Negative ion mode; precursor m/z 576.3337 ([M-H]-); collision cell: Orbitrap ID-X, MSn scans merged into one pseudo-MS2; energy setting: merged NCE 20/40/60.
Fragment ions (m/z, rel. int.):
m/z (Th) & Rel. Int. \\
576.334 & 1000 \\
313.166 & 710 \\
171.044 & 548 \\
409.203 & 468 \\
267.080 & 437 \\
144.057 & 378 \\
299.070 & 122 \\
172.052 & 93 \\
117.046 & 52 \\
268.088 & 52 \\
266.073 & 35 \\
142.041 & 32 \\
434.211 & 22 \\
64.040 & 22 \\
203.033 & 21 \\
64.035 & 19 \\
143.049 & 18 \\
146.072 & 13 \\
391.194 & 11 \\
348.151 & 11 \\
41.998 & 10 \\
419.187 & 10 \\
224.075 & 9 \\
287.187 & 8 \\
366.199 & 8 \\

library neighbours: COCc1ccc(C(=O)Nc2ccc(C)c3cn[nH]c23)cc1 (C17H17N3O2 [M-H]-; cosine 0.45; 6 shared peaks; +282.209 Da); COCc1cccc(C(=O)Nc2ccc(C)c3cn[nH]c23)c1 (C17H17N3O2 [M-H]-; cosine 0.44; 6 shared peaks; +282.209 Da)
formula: C33H44FN5O3
fragments: 409.203 C26H25N4O-, 313.166 C17H21N4O2-
smiles: c1c(CN2CCC(C(C)(C)O)CC2)ccc2nc(NC(=O)c3ccc(F)cc3)n(C3CCC(C(=O)NC(C)C)CC3)c12
name: Belizatinib
